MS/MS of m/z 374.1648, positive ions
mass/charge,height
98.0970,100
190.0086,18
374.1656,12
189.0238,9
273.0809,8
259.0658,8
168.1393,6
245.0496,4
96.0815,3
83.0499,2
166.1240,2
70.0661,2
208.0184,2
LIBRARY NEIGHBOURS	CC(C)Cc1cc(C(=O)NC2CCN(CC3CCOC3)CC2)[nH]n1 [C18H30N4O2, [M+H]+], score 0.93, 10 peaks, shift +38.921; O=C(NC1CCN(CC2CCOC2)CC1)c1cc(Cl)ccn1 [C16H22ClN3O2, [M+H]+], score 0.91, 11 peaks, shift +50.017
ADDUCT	[M+H]+
CANDIDATE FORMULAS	C18H23N5O2S (+0.7 ppm), C12H29Cl2N7S (-1.9 ppm), C22H25ClFNO (-9.0 ppm), C13H21ClFN9O (+9.0 ppm), C11H24FN5O8 (-9.0 ppm); 74 CHNOPSFCl formulas within 10 ppm
FORMULA	C18H23N5O2S
NAME	N-{1-[(oxolan-3-yl)methyl]piperidin-4-yl}-2-(pyrazin-2-yl)-1,3-thiazole-4-carboxamide
SMILES	O=C(NC1CCN(CC2CCOC2)CC1)c1csc(-c2cnccn2)n1
INSTRUMENT	Bruker timsTOF Pro 2
COLLISION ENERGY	40 eV
CCS	195.1
